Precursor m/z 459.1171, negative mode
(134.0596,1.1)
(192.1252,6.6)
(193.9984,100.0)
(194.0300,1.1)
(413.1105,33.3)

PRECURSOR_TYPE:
[M+HCOO]-
What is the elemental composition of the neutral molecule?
C17H18ClF3N6O
How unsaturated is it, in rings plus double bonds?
10
Propose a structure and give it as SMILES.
CN1CCN(c2ncc(NC(=O)Nc3ccc(Cl)c(C(F)(F)F)c3)cn2)CC1
Instrument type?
Orbitrap ID-X
CE:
NCE 15/20/60 merged
